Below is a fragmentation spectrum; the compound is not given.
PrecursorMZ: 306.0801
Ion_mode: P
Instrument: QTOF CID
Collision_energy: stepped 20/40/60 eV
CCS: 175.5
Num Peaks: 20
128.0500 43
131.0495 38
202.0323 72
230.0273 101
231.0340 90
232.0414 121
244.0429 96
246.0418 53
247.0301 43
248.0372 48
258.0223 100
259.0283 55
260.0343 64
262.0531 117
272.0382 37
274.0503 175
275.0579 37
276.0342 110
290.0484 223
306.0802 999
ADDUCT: [M+H]+
FORMULA: C15H15NO4S
SMILES: COC(=O)c1cnc(C=Cc2ccc(OC)c(OC)c2)s1
